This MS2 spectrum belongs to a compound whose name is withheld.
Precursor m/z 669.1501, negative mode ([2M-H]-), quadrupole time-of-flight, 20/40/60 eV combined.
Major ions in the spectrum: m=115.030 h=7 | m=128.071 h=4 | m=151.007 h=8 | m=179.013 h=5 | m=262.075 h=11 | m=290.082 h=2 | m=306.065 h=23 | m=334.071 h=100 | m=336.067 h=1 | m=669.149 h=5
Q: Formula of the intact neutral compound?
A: C14H14ClN5O3
Q: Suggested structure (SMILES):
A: O=C(O)C1CCCN(C(=O)c2ccc(-n3cnnn3)cc2Cl)C1
